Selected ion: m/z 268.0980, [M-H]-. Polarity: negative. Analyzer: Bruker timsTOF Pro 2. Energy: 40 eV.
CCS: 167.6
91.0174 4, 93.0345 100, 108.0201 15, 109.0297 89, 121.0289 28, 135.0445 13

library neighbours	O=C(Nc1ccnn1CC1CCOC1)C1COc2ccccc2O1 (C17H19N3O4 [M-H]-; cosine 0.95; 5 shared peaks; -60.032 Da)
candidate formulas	C7H17FN5O3P (-0.1 ppm), C16H15NO3 (+0.3 ppm), C14H17F2NS (+1.1 ppm), C13H16FNO4 (-3.9 ppm), C11H15F4NO2 (+5.1 ppm); 23 CHNOPSFCl formulas within 10 ppm
formula	C16H15NO3
fragments	135.0445 C8H7O2-; 121.0289 C7H5O2-; 109.0297 C6H5O2-; 108.0201 C6H4O2-; 93.0345 C6H5O-; 91.0174 C6H3O-
smiles	O1c2ccccc2OCC1C(=O)Nc1cccc(C)c1
name	N-(3-methylphenyl)-2,3-dihydro-1,4-benzodioxine-2-carboxamide
